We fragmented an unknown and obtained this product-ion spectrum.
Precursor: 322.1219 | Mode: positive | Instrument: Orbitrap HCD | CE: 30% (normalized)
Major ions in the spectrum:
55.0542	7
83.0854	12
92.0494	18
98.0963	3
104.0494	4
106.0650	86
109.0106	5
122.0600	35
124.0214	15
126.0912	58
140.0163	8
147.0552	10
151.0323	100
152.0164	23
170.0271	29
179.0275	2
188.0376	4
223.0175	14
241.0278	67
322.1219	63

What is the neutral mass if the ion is [M+H]+? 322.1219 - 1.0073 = 321.1146 Da.
Mass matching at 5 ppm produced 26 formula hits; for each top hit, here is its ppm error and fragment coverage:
C15H19N3O3S -0.3 ppm, 87%
C14H21ClFNO4 +1.0 ppm, 64%
C10H20ClN7OS +2.4 ppm, 81%
C9H20N7O2PS +2.9 ppm, 83%
C12H20FN3O4S -3.8 ppm, 82%
Most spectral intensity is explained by C15H19N3O3S; it sits at -0.3 ppm with RDBE 8.
Product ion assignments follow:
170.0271 C7H8NO2S+, loss of C8H12N2O
151.0323 C7H7N2S+, loss of C8H13NO3
126.0912 C7H12NO+, loss of C8H8N2O2S
122.0600 C7H8NO+, loss of C8H12N2O2S
106.0650 C7H8N+, loss of C8H12N2O3S
Substructures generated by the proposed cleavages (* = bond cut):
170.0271 *N(C)c1ccccc1S(*)(=O)=O
126.0912 *C(=O)N1CCC(C)CC1
106.0650 *c1ccccc1N(*)C
Structure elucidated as CC1CCN(C(=O)C2=NN(C)c3ccccc3S2(=O)=O)CC1; its formula is C15H19N3O3S.
